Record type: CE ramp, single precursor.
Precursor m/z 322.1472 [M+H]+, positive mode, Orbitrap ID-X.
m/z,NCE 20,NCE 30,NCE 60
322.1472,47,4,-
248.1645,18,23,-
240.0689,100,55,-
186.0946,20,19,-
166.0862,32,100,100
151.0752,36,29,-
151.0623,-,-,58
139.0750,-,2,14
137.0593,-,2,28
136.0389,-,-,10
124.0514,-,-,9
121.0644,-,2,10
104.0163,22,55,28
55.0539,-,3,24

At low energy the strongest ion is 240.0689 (C11H14NO3S+), but at high energy 166.0862 (C9H12NO2+) outgrows it.
Note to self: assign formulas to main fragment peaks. 248.1645 C15H22NO2+, 240.0689 C11H14NO3S+, 186.0946 C9H16NOS+, 166.0862 C9H12NO2+, 151.0752 C9H11O2+, 139.0750 C8H11O2+, 137.0593 C8H9O2+, 104.0163 C3H6NOS+. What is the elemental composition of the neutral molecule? C17H23NO3S. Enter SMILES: COc1ccc(OC)c(C2SCC(=O)N2C2CCCCC2)c1.
